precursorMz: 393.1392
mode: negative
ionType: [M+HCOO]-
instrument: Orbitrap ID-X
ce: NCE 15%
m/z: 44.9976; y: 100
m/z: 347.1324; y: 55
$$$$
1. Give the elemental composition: C17H18F2N4O2
2. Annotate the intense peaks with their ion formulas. 347.1324 C17H17F2N4O2-
3. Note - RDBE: 10
4. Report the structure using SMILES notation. CC(=O)Nc1cnn(C2CCN(C(=O)Cc3ccc(F)cc3F)C2)c1
